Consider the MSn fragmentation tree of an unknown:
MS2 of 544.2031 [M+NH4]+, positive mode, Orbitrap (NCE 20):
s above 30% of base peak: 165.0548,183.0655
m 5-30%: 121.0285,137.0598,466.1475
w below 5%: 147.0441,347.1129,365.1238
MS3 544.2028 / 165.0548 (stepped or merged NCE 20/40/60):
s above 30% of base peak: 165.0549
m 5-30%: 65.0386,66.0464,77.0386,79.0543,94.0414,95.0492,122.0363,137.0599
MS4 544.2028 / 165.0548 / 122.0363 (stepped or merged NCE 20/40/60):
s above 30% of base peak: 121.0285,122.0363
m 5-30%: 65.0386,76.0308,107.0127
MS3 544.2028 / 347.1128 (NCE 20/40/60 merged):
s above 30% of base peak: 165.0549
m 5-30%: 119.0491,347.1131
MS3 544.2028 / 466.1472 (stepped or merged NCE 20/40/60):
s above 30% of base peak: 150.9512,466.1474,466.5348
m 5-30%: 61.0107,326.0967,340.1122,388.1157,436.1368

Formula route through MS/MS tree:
C24H34NO13+, minus C15H25NO10 gives C9H9O3+, minus C2H3O gives C7H6O2+
C24H34NO13+, minus C6H15NO6 gives C18H19O7+
C24H34NO13+, minus C2H8NO2 gives C22H26O11+
Formula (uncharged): C24H30O13
Biosynthesis-based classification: Terpenoids > Monoterpenoids
What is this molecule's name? 6-O-Veratroylcatalpol
Deduced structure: COc1ccc(C(=O)OC2C3C=COC(OC4OC(CO)C(O)C(O)C4O)C3C3(CO)OC23)cc1OC
List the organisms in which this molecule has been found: Veronica persica, Veronica kellereri and others
